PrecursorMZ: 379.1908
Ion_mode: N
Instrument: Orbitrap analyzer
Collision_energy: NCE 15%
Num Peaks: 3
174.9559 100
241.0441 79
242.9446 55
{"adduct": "[M+Cl]-", "neutral_mass": "344.2212", "formula": "C19H28N4O2", "groups": "amide; tertiary amine; urea; benzene ring; piperazine", "smiles": "CN1CCN(C(=O)c2ccccc2NC(=O)NC2CCCCC2)CC1"}
